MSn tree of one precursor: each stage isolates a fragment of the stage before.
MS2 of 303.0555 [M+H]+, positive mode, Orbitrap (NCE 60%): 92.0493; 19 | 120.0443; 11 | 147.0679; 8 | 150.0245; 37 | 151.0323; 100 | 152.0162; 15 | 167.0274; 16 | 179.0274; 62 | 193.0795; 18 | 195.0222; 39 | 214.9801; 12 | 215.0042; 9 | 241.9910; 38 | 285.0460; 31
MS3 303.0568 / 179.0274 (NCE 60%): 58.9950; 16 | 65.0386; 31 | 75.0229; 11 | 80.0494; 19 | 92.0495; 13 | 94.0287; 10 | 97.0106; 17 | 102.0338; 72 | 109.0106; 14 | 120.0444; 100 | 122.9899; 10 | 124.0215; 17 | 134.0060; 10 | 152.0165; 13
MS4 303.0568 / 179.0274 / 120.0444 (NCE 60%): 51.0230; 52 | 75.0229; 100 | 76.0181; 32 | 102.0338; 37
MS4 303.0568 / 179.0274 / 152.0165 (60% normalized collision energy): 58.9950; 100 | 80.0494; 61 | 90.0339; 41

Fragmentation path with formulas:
C11H16N2O4PS+, minus C3H9O3P gives C8H7N2OS+, minus CHNS gives C7H6NO+
C11H16N2O4PS+, minus C3H9O3P gives C8H7N2OS+, minus CHN gives C7H6NOS+
{"formula": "C11H15N2O4PS", "smiles": "c1cc(-c2nc(N)sc2CC(C)C)oc1P(=O)(O)O"}
